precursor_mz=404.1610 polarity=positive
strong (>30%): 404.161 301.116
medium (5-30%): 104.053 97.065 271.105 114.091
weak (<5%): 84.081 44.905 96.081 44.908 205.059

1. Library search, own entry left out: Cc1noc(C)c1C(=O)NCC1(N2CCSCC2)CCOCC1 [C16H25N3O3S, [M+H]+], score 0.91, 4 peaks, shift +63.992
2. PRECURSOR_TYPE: [M+H]+
3. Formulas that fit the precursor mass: C18H24F3N3O2S (-1.0 ppm), C17H27Cl2N5O2 (-1.1 ppm), C9H23F5N7O3P (+4.2 ppm); 61 CHNOPSFCl formulas within 5 ppm
4. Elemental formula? C18H24F3N3O2S
5. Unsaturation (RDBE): 7
6. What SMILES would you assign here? O=C(NCC1(N2CCSCC2)CCOCC1)Nc1cccc(C(F)(F)F)c1
7. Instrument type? Orbitrap ID-X
8. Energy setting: 20% (normalized)
